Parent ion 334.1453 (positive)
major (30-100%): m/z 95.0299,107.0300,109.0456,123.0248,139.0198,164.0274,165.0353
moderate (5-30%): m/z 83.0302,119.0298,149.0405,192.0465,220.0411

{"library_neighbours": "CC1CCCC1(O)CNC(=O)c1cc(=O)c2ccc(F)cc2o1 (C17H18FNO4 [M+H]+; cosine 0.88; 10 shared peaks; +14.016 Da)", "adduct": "[M+H]+", "neutral_mass": "333.1376", "candidate_formulas": "C18H20FNO4 (+1.2 ppm), C15H25Cl2N3O (+1.7 ppm), C12H26Cl2FN3O2 (-1.8 ppm), C10H21F2N3O7 (+9.8 ppm); 51 CHNOPSFCl formulas within 10 ppm", "formula": "C18H20FNO4", "precursor_ion": "C18H21FNO4+", "smiles": "CC1(C)CCCC1(O)CNC(=O)c1cc(=O)c2ccc(F)cc2o1", "name": "7-fluoro-N-[(1-hydroxy-2,2-dimethylcyclopentyl)methyl]-4-oxo-4H-chromene-2-carboxamide", "instrument": "Bruker timsTOF Pro 2", "collision_energy": "60 eV", "ccs": "183.7"}
